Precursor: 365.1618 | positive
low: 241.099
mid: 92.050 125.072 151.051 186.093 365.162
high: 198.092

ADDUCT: [M+H]+
FORMULA: C20H20N4O3
SMILES: COc1ccc(NC(=O)NCc2ccc(OCc3cccnc3)cc2)cn1
NAME: 3-(6-methoxypyridin-3-yl)-1-({4-[(pyridin-3-yl)methoxy]phenyl}methyl)urea
INSTRUMENT: Bruker timsTOF Pro 2
COLLISION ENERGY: 20 eV
CCS: 180.5
